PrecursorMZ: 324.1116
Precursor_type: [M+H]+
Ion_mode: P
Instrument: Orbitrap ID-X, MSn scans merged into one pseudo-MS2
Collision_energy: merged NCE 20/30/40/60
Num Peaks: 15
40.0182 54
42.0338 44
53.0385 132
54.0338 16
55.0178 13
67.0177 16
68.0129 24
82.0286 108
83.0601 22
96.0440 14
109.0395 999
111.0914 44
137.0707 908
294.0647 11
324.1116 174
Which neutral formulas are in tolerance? C12H19ClFN3O4 (-1.5 ppm), C15H18ClN3O3 (+2.0 ppm), C11H19F2N5S2 (-2.1 ppm); 28 CHNOPSFCl formulas within 5 ppm
So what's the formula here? C15H18ClN3O3
In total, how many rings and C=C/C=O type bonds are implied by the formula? 8
Give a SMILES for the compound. O=C(Nc1cc(OC)c(Cl)cc1OC)c1cn(CC)nc1C
What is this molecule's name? N-(4-chloro-2,5-dimethoxyphenyl)-1-ethyl-3-methyl-1H-pyrazole-4-carboxamide
